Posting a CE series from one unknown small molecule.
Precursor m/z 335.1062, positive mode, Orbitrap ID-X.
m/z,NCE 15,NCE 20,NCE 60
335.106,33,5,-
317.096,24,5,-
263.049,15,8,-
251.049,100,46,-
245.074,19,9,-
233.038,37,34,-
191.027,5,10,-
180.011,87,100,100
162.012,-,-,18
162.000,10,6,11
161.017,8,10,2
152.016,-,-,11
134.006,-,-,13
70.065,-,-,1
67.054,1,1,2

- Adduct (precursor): [M+H]+
- What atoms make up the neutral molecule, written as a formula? C16H18N2O4S
- Structure, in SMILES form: O=C(O)CCN(C(=O)c1cccc2scnc12)C1CCOCC1
